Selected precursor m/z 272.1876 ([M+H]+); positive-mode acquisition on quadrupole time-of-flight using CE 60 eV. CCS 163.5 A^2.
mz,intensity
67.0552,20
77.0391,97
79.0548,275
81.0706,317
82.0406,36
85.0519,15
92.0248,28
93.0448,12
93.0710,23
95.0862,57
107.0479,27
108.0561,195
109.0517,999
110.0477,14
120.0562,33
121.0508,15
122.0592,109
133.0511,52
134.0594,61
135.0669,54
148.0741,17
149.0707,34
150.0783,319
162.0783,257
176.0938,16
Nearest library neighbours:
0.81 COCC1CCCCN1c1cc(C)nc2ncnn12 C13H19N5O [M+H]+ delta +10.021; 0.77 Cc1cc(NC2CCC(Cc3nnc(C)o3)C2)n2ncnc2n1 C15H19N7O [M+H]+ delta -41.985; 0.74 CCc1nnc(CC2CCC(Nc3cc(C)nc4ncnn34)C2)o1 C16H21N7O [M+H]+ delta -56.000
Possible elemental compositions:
C12H22FN5O (-1.9 ppm), C15H21N5 (+2.3 ppm), C14H25NO4 (+7.2 ppm); 5 CHNOPSFCl formulas within 10 ppm
What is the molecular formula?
C15H21N5
State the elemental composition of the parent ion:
C15H22N5+
Structure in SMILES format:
C12CCCCC1N(c1cc(C)nc3ncnn13)CCC2
